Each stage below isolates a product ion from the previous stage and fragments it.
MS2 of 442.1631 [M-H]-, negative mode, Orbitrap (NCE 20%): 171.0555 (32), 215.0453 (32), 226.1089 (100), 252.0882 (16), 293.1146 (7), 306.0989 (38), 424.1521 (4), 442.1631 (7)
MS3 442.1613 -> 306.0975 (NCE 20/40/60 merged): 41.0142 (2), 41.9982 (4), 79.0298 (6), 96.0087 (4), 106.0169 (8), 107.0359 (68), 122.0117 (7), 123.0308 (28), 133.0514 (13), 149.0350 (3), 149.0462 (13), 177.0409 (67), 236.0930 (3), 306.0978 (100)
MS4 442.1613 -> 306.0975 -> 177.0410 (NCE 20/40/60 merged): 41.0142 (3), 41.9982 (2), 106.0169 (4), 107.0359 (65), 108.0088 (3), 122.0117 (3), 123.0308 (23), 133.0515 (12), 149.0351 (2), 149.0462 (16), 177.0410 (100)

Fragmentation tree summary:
C23H20N7O3- -(C7H8N2O)-> C16H12N5O2- -(C9H7N)-> C7H5N4O2-
Suggest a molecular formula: C23H21N7O3. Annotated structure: O=C(CC1NC(=O)c2ccccc2NC1=O)Nc1n[nH]c(CCc2c[nH]c3ccccc23)n1.
